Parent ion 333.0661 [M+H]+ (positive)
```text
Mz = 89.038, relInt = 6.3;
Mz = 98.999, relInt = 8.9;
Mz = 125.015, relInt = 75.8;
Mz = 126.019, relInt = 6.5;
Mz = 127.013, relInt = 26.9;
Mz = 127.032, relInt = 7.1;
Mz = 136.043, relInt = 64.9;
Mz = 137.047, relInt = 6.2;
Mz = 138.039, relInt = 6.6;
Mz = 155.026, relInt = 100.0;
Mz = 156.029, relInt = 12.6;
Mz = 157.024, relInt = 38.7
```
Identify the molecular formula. C13H17ClN2O4S
Characteristic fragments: 125.015 = chlorobenzyl
Note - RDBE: 6
Propose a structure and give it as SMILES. COc1ccc(Cl)cc1CNC(=O)NC1CCS(=O)(=O)C1
Which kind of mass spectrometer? Bruker timsTOF Pro 2
CE: stepped 20/40/60 eV
Collision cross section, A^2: 174.7
